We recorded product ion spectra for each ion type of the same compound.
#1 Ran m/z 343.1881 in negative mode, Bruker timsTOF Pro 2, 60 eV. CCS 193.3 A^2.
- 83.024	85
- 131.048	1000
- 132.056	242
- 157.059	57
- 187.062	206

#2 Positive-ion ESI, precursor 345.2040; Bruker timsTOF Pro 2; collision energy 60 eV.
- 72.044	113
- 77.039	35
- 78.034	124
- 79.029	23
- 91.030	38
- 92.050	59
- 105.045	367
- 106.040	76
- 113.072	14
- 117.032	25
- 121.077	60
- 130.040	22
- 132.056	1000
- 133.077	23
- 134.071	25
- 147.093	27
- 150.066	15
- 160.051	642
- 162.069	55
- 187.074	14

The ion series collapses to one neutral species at 344.1954 from 343.1881 as [M-H]-; 344.1967 from 345.2040 as [M+H]+.
FORMULA: C17H24N6O2
FRAGMENTS: from the [M+H]+ precursor, 160.051 C8H6N3O+, 132.056 C7H6N3+, 121.077 C7H9N2+, 78.034 C5H4N+, 72.044 C3H6NO+
SMILES: [nH]1nc2ncc(C(=O)N3CCN(C(=O)N(C)C)CC3(C)C)cc2c1C
